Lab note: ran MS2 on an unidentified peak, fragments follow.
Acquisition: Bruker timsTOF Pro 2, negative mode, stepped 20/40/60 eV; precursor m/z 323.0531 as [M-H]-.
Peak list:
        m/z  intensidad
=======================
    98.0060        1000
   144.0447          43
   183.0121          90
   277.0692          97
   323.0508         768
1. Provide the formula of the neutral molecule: C14H16N2O3S2
2. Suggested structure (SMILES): O=S(=O)(NC(C)c1ncc(C)s1)c1ccc2c(c1)CCO2
3. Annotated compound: N-[1-(5-methyl-1,3-thiazol-2-yl)ethyl]-2,3-dihydro-1-benzofuran-5-sulfonamide
